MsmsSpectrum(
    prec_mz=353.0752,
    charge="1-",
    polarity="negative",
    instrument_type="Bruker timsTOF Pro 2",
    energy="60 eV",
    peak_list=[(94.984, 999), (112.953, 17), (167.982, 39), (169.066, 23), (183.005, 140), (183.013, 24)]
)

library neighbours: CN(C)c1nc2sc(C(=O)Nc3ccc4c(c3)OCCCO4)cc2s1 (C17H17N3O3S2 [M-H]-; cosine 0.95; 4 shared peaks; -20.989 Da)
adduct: [M-H]-
neutral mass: 354.0820
candidate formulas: C12H12F2N8OS (+0.5 ppm), C14H18N4O3S2 (+1.3 ppm), C17H14F4N2S (+3.1 ppm), C16H19ClN2O3S (+5.6 ppm); 130 CHNOPSFCl formulas within 10 ppm
formula: C14H18N4O3S2
smiles: C1CC(NC(=O)c2cc3sc(N(C)C)nc3s2)(C(N)=O)CCO1
